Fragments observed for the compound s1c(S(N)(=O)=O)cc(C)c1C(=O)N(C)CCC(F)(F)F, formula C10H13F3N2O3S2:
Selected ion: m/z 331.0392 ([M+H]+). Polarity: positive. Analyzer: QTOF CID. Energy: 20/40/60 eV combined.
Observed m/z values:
large	203.979 [C6H6NO3S2+],331.040 [C10H14F3N2O3S2+]
medium	90.035,94.996,122.990 [C6H3OS+],154.048 [C5H7F3NO+],186.952 [C6H3O3S2+],250.051 [C10H11F3NOS+],314.013 [C10H11F3NO3S2+]
small	77.003,77.020 [C3H3F2+],125.005 [C6H5OS+],138.985,140.946 [C5HOS2+],157.950 [C5H2O2S2+]
Ion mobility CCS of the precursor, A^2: 165.4
